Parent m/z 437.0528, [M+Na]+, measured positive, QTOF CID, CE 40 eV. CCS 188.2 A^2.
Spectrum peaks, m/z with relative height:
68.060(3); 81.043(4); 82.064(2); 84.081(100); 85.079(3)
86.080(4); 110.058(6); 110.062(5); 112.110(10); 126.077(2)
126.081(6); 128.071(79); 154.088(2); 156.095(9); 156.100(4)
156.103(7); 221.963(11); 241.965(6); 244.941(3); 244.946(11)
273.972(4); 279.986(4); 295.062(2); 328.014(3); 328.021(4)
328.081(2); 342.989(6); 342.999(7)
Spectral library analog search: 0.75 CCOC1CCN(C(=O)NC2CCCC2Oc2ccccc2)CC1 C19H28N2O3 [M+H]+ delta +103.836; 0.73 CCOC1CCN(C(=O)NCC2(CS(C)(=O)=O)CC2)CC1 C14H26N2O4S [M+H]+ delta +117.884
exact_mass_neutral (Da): 414.0628
Possible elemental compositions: C15H18ClF3N2O4S (+1.9 ppm), C12H22ClF2O9P (-5.4 ppm), C13H12ClFN8O5 (+7.9 ppm); 281 CHNOPSFCl formulas within 10 ppm
Candidate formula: C15H18ClF3N2O4S
Annotated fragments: 156.103 C8H14NO2+, 128.071 C6H10NO2+, 112.110 C7H14N+, 110.058 C4H9NNaO+, 84.081 C5H10N+
Give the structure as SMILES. c1c(Cl)ccc(S(=O)(=O)NC2CCN(C(=O)OCC)CC2)c1C(F)(F)F
